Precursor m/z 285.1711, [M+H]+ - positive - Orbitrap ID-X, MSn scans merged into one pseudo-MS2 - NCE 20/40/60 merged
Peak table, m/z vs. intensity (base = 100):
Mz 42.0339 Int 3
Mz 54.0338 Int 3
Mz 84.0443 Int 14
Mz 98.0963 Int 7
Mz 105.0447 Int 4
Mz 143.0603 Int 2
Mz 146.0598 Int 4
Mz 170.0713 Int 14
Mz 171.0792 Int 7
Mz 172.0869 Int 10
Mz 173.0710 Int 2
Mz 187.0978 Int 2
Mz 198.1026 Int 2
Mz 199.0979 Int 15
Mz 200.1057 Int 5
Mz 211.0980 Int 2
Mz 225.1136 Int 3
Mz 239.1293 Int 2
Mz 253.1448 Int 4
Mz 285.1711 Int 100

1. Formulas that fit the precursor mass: C16H20N4O (+0.4 ppm), C8H22ClFN8 (-0.6 ppm), C11H20F4N4 (+5.0 ppm); 7 CHNOPSFCl formulas within 5 ppm
2. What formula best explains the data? C16H20N4O
3. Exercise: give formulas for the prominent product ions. 199.0979 C11H11N4+; 172.0869 C10H10N3+; 170.0713 C10H8N3+; 98.0963 C6H12N+; 84.0443 C4H6NO+
4. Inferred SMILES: Cc1cc(N2CCC(CO)CC2)nc(-c2cccnc2)n1
